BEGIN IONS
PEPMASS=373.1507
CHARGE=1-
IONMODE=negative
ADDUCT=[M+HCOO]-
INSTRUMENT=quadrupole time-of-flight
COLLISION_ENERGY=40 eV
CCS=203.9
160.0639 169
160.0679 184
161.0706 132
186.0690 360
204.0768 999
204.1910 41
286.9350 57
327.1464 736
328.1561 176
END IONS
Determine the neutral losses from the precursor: CH2O2 (formic acid from the adduct) to 327.1464
Formula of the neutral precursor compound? C17H20N4O3
Top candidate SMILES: CCn1c(=O)[nH]c2cc(C(=O)NC(C)c3c(C)noc3C)ccc21
Give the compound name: N-[1-(3,5-dimethyl-1,2-oxazol-4-yl)ethyl]-1-ethyl-2-oxo-2,3-dihydro-1H-1,3-benzodiazole-5-carboxamide
